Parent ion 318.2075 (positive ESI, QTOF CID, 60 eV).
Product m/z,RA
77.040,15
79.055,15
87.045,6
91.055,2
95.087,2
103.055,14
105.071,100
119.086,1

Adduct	[M+H]+
Neutral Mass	317.1991
Formula	C19H27NO3
Precursor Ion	C19H28NO3+
Fragments	105.071 C8H9+, 103.055 C8H7+, 87.045 C4H7O2+, 79.055 C6H7+, 77.040 C6H5+
Groups	amide, benzene ring
Smiles	Cc1cccc(C2(CNC(=O)C3COCCO3)CCCCC2)c1
